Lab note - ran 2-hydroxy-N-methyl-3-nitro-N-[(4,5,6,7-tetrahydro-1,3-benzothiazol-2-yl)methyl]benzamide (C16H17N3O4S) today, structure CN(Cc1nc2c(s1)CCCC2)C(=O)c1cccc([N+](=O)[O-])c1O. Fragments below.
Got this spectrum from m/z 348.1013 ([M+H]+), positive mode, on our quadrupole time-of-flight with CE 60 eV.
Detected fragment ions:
productMz 154.0502; relInt 6
productMz 152.0532; relInt 100
productMz 149.0110; relInt 4
productMz 125.0421; relInt 4
productMz 124.0217; relInt 4
productMz 120.0210; relInt 11
productMz 119.0728; relInt 10
productMz 118.0653; relInt 12
productMz 112.0341; relInt 15
productMz 111.0265; relInt 38
productMz 108.0809; relInt 7
productMz 106.0654; relInt 4
productMz 97.0106; relInt 7
productMz 94.0655; relInt 9
productMz 92.0259; relInt 4
productMz 91.0544; relInt 14
productMz 79.0543; relInt 11
productMz 77.0388; relInt 14
productMz 70.9951; relInt 6
productMz 67.0545; relInt 7
